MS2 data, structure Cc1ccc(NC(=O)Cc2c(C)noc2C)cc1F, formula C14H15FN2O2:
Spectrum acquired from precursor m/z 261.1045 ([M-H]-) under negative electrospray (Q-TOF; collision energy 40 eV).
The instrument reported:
strong (>30%): 69.035 110.061 [C6H8NO-] 124.057 [C7H7FN-]
medium (5-30%): 83.051 92.051 [C6H6N-] 94.030 [C5H4NO-] 104.050 [C7H6N-] 108.045 [C6H6NO-]
Collision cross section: 162.6
